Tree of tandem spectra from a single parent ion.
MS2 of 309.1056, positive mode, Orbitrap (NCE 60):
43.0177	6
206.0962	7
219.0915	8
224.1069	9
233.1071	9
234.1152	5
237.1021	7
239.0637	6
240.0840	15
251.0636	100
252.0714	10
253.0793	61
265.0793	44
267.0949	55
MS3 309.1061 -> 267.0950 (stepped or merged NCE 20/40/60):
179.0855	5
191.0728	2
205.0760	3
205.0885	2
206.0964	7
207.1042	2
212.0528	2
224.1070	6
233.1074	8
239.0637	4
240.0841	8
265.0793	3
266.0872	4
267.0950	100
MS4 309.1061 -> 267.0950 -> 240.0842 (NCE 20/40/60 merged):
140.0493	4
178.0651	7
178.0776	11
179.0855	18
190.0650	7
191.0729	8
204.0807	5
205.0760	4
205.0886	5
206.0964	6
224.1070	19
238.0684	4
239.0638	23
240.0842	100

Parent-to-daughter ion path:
C18H17N2OS+ -(C2H2O)-> C16H15N2S+ -(CHN)-> C15H14NS+
Question: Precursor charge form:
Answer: [M+H]+
Question: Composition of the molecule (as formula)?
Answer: C18H16N2OS
Question: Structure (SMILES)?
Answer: CC(=O)CSc1nc2c(c(-c3ccccc3)c1C#N)CCC2
